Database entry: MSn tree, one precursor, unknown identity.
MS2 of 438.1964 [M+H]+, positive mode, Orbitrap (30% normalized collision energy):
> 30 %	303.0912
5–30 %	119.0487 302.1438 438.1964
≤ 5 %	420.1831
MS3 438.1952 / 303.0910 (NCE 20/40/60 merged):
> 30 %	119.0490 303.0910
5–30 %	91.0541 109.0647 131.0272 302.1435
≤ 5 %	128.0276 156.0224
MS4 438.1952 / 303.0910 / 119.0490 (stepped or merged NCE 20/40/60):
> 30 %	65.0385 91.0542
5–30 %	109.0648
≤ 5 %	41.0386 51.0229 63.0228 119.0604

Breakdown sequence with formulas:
C23H28N5O2S+, minus C9H13N gives C14H15N4O2S+, minus C6H8N4OS gives C8H7O+
What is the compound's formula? C23H27N5O2S
Proposed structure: CCc1cccc(C)c1NC(=O)CSc1nnc(CNC(=O)c2cccc(C)c2)n1C
